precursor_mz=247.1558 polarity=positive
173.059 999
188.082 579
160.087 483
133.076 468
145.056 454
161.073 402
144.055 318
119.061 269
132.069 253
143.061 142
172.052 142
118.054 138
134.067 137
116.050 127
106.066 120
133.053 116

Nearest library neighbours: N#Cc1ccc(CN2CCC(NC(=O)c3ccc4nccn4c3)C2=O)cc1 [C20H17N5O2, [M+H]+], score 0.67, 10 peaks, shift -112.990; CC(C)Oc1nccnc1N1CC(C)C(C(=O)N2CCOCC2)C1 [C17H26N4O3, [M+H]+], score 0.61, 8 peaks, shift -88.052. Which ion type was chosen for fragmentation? [M+H]+. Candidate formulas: C13H18N4O (+1.9 ppm), C13H26S2 (+3.8 ppm), C11H23N2O2P (-4.8 ppm), C8H18F4N4 (+7.2 ppm); 7 CHNOPSFCl formulas within 10 ppm. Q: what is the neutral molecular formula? C13H18N4O. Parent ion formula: C13H19N4O+. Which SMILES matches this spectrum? CC(C)Oc1cncc(-c2cnn(C)c2CN)c1. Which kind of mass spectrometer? Bruker timsTOF Pro 2. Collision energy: 40 eV. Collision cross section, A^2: 162.1.
